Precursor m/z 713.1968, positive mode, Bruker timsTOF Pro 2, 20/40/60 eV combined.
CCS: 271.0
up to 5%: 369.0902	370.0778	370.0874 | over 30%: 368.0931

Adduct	[2M+Na]+
Formula	C18H19NO4S
Fragments	368.0931 C18H19NNaO4S+
